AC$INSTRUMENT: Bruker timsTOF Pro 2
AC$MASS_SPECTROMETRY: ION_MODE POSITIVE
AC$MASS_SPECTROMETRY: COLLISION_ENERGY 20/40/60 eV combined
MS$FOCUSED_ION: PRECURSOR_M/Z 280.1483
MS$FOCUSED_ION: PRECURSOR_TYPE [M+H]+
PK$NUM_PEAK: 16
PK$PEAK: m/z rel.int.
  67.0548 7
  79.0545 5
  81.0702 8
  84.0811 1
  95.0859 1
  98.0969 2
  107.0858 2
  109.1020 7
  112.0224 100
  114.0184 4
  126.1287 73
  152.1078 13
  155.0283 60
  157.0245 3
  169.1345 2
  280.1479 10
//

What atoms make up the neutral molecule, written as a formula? C14H21N3OS
Structure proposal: CC(NC(=O)N1CCC2(CCC2)CC1)c1nccs1
Which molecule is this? N-[1-(1,3-thiazol-2-yl)ethyl]-7-azaspiro[3.5]nonane-7-carboxamide
